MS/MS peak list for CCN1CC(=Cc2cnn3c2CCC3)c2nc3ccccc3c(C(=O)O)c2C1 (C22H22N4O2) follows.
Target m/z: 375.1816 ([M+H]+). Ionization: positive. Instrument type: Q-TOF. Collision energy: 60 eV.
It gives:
ProductMz | rel_int | assignment
:-: | :-: | :-:
77.0392 | 14 | C6H5+
109.0763 | 14 | C6H9N2+
121.0766 | 100 | C7H9N2+
164.1187 | 18 | C9H14N3+
167.0735 | 22 | C12H9N+
168.0819 | 12 | C12H10N+
180.0805 | 18 | C13H10N+
204.0821 | 14 | C15H10N+
217.0828 | 22 | 
218.0870 | 16 | 
229.0762 | 16 | C16H9N2+
230.0855 | 17 | C16H10N2+
231.0909 | 21 | C16H11N2+
242.0846 | 19 | C17H10N2+
243.0884 | 20 | 
244.0918 | 19 | 
255.0905 | 15 | C18H11N2+
256.0913 | 32 | 
257.1004 | 58 | 
284.1176 | 30 | C19H14N3+
Collision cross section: 197.0
